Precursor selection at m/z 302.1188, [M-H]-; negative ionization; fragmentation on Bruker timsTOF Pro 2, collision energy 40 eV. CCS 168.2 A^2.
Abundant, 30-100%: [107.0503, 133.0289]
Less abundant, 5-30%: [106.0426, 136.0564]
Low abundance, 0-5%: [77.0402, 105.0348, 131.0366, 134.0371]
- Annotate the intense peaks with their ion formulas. 136.0564 C8H7FN-, 133.0289 C8H5O2-, 107.0503 C7H7O-
- Name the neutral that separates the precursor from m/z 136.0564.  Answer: C9H10O3
- Which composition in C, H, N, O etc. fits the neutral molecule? C17H18FNO3
- RDBE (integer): 9
- Functional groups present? amide, phenol, methoxy, benzene ring, aryl fluoride
- Top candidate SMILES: COC(CNC(=O)Cc1ccccc1O)c1ccc(F)cc1
